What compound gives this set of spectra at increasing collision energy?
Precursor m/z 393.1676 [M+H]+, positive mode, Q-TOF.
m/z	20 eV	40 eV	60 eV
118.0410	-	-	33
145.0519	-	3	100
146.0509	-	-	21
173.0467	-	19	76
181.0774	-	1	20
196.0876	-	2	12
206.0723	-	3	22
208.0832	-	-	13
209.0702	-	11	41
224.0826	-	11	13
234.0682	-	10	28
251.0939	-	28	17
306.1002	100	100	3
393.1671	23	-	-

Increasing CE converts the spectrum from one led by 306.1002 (C16H12N5O2+) to one led by 145.0519 (C7H5N4+).
Fragmentation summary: 306.1002 C16H12N5O2+, 234.0682 C14H8N3O+, 224.0826 C13H10N3O+, 206.0723 C13H8N3+, 181.0774 C12H9N2+, 173.0467 C8H5N4O+, 145.0519 C7H5N4+. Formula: C20H20N6O3. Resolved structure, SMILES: c1cnc(-n2cncn2)cc1C(=O)Nc1ccc(C)c(C(=O)N2CCOCC2)c1.
